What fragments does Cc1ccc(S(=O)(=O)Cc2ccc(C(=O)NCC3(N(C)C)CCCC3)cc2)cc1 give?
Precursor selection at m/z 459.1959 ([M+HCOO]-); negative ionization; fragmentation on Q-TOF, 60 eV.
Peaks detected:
63.964 12
106.042 14 C7H6O-
154.013 26
155.019 26 C7H7O2S-
244.053 39
244.057 12 C14H12O2S-
259.181 100 C16H23N2O-
300.065 11
413.198 8
